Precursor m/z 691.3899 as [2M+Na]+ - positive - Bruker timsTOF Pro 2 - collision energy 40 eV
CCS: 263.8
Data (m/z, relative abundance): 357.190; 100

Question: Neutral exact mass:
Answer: 334.2005
Question: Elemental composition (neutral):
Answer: C17H26N4O3
Question: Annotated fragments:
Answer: 357.190 C17H26N4NaO3+
